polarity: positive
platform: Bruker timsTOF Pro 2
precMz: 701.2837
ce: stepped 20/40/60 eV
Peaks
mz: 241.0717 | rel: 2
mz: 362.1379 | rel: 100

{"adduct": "[2M+Na]+", "formula": "C20H21NO4", "precursor_ion": "C40H42N2NaO8+"}
